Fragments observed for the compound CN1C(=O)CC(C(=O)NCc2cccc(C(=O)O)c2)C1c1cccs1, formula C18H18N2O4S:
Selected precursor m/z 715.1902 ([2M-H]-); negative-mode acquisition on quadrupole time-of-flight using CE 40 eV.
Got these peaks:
intense, > 30 %: 357.0913 | moderate, 5–30 %: 313.1013 180.0492
